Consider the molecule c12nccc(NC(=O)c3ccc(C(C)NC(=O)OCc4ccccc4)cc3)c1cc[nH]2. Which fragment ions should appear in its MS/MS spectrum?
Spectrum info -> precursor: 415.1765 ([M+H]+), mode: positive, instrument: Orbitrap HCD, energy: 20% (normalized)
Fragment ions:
91.0542 0.63 [C7H7+] | 119.0855 0.02 | 135.0553 0.04 | 136.0758 0.07 [C8H10NO+] | 192.0656 0.13 [C10H10NO3+] | 225.1024 0.10 | 264.1131 0.13 [C16H14N3O+] | 354.1601 0.13 | 371.1866 0.17 [C23H23N4O+] | 415.1765 1.00 [C24H23N4O3+]
